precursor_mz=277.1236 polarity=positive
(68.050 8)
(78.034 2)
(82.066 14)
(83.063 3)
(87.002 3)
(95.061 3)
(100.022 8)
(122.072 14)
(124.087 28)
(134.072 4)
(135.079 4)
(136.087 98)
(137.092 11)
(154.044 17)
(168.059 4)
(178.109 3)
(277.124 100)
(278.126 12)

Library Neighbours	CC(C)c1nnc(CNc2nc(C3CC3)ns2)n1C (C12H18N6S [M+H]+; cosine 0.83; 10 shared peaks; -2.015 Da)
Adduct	[M+H]+
Candidate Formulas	C7H19F2N4O3P (+0.1 ppm), C12H16N6S (+2.2 ppm), C11H20F4OS (-2.8 ppm); 24 CHNOPSFCl formulas within 10 ppm
Formula	C12H16N6S
Name	3-cyclopropyl-N-[(5-cyclopropyl-4-methyl-4H-1,2,4-triazol-3-yl)methyl]-1,2,4-thiadiazol-5-amine
Smiles	C1CC1c1nnc(CNc2nc(C3CC3)ns2)n1C
Instrument	Bruker timsTOF Pro 2
Collision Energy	20/40/60 eV combined
Ccs	167.4
